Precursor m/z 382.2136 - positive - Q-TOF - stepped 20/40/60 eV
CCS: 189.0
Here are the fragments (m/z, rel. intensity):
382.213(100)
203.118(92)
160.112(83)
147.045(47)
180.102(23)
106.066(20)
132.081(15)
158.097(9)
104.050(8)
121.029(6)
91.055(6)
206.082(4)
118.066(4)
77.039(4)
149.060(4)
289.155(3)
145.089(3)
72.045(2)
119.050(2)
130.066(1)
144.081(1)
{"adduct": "[M+H]+", "formula": "C22H27N3O3", "smiles": "CN(CC1COc2ccccc2O1)C(=O)NC1CCN(c2ccccc2)CC1"}
